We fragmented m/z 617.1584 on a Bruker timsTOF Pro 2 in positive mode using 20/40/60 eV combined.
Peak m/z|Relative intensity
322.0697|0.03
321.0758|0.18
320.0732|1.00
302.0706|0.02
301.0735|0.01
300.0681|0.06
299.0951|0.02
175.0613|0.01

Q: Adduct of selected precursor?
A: [2M+Na]+
Q: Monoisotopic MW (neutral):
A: 297.0835
Q: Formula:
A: C14H16FNO3S
Q: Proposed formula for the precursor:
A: C28H32F2N2NaO6S2+
